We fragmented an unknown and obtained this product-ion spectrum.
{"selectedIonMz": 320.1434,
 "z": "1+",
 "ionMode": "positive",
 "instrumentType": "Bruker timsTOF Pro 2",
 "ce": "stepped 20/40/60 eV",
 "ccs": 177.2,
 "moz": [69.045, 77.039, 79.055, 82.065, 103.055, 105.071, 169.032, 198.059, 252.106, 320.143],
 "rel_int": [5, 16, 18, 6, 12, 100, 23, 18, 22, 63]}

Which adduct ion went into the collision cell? [M+H]+. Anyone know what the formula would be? C16H21N3O2S. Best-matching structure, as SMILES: Cc1ccc(S(=O)(=O)N2CCC(n3ccnc3)CC2)c(C)c1.
